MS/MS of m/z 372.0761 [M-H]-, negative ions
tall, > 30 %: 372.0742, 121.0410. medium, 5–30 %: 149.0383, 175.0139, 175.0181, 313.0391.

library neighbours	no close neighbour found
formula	C18H16ClN3O4
precursor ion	C18H15ClN3O4-
groups	amide, benzene ring, aryl chloride
smiles	c1(Cl)ccc(C(CC(=O)Nc2ccc3oc(=O)[nH]c3c2)NC(C)=O)cc1
instrument	Bruker timsTOF Pro 2
collision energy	20/40/60 eV combined
ccs	199.8
